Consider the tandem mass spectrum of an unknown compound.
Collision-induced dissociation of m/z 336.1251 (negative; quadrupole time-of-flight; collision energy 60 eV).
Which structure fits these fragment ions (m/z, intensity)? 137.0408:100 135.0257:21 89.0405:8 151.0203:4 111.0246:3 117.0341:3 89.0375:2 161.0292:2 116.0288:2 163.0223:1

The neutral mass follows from [M-H]- as 336.1251 + 1.0073 = 337.1324 Da.
Mass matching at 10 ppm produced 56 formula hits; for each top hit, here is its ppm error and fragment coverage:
C17H20FNO5 -0.5 ppm, 97%
C13H19N7O2S +0.8 ppm, 100%
C11H21FN5O4P +2.5 ppm, 100%
Equal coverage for C17H20FNO5 and C13H19N7O2S in the MS/MS; the formula we report is C17H20FNO5 (-0.5 ppm, RDBE 8).
Proposed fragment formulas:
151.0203 C8H4FO2-, loss of C9H15NO3
137.0408 C8H6FO-, loss of C9H13NO4
135.0257 C8H4FO-, loss of C9H15NO4
Bond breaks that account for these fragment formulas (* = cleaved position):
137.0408 *C1Cc2cccc(F)c2O1
135.0257 *C1Cc2cccc(F)c2O1
The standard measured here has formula C17H20FNO5 and structure O=C(O)CCN(CC1CCCO1)C(=O)C1Cc2cccc(F)c2O1.
